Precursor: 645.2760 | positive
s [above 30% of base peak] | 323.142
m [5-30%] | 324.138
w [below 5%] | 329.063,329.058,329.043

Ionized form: [2M+H]+
MONOISOTOPIC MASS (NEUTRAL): 322.1329
Which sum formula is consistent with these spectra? C16H19FN2O4
MS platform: Bruker timsTOF Pro 2
Energy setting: 20 eV
